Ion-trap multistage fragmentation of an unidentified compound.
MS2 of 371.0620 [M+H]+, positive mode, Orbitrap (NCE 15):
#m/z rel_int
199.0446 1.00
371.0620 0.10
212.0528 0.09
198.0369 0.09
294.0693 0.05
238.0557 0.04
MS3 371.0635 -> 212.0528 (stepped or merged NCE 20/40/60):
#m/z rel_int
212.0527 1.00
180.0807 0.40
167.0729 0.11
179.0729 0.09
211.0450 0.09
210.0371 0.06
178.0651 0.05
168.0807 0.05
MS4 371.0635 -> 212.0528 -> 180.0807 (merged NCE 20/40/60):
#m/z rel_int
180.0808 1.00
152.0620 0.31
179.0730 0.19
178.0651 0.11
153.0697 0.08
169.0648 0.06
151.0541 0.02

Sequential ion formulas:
C17H15N4O2S2+ -(C4H5N3O2S)-> C13H10NS+ -(S)-> C13H10N+
- Which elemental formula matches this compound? C17H14N4O2S2
- Give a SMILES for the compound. NC(=O)CSc1nnc(CN2c3ccccc3Sc3ccccc32)o1
- Title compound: 2-{[5-(10H-phenothiazin-10-ylmethyl)-1,3,4-oxadiazol-2-yl]sulfanyl}acetamide
